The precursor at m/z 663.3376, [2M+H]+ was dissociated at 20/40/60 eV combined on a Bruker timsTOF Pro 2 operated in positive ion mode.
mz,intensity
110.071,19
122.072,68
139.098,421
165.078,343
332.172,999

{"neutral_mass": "331.1644", "precursor_ion": "C32H43N10O6+", "fragments": "332.172 C16H22N5O3+, 165.078 C7H9N4O+, 139.098 C6H11N4+", "formula": "C16H21N5O3", "smiles": "O=C(NCc1nnc2n1CCC2)NCC(O)COc1ccccc1", "name": "1-(2-hydroxy-3-phenoxypropyl)-3-({5H,6H,7H-pyrrolo[2,1-c][1,2,4]triazol-3-yl}methyl)urea"}
